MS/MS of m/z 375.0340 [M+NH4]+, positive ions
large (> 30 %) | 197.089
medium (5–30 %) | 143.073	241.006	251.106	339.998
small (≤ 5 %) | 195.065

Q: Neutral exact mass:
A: 357.0005
Q: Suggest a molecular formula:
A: C12H14Cl2FNO4S
Q: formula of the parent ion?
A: C12H18Cl2FN2O4S+
Q: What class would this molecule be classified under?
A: Benzene and substituted derivatives / Benzenesulfonyl compounds
Q: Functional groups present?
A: amide, sulfone, alcohol, benzene ring
Q: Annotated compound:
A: Florfenicol
Q: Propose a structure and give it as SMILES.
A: CS(=O)(=O)c1ccc(C(O)C(CF)NC(=O)C(Cl)Cl)cc1
Q: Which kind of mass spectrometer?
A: Orbitrap ID-X
Q: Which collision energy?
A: NCE 15%
